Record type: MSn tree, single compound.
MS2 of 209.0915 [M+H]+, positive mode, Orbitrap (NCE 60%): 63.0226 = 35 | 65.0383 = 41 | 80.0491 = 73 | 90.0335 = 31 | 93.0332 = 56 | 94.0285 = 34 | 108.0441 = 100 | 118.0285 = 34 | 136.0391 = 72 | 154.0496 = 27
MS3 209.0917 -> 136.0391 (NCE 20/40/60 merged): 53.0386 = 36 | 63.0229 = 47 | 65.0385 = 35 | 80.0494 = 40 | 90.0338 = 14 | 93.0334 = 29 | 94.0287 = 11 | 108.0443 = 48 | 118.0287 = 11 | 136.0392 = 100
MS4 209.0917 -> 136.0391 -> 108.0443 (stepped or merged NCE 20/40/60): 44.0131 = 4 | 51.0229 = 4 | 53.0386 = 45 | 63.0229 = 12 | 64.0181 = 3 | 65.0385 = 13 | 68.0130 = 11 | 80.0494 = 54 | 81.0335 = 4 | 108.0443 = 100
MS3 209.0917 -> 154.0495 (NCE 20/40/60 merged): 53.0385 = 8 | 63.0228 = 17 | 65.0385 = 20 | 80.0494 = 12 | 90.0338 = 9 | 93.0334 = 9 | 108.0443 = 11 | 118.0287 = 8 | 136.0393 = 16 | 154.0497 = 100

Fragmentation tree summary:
C10H13N2O3+ -(C3H7NO)-> C7H6NO2+ -(CO)-> C6H6NO+
C10H13N2O3+ -(C3H5N)-> C7H8NO3+
{"formula": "C10H12N2O3", "smiles": "Cc1nc(C(=O)N(C)C)ccc1C(=O)O"}
